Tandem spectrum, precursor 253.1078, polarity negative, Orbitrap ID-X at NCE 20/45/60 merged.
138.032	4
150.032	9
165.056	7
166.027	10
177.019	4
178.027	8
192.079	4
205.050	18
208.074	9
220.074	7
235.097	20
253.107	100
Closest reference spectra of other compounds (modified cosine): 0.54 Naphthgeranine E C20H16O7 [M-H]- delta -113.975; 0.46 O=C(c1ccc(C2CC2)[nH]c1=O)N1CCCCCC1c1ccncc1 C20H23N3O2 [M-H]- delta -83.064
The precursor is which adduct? [M-H]-
Possible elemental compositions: C11H20F2O2S (-0.5 ppm), C7H11FN10 (-0.6 ppm), C13H18O5 (-1.4 ppm), C14H19FOS (+4.0 ppm); 8 CHNOPSFCl formulas within 5 ppm
Neutral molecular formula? C13H18O5
Product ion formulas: 235.097 C13H15O4-, 220.074 C12H12O4-, 208.074 C11H12O4-, 205.050 C11H9O4-, 178.027 C9H6O4-, 166.027 C8H6O4-, 165.056 C9H9O3-, 150.032 C8H6O3-
So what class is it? Organooxygen compounds / Carbonyl compounds
Which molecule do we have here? Phomalone
Any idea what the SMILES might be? CCCC(=O)c1c(OC)cc(O)c(CCO)c1O
Where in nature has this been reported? Leptosphaeria etheridgei
